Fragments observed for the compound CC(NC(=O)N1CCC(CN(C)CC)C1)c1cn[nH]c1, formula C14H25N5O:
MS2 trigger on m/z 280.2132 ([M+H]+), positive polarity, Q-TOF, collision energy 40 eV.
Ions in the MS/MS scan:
72.082 (34)
84.082 (9)
95.061 (81)
110.061 (2)
112.076 (3)
127.087 (6)
143.155 (4)
169.134 (100)
186.161 (10)
CCS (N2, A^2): 164.2
